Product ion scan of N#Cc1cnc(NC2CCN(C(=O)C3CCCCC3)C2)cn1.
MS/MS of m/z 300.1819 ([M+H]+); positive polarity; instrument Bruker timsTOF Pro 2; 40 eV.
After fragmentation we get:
83.0862 100 C6H11+
190.1092 38 C9H12N5+
173.0827 18 C9H9N4+
145.0516 15 C7H5N4+
70.0659 11 C4H8N+
162.0785 6 C7H8N5+
161.0829 4 C8H9N4+
121.0515 2 C5H5N4+
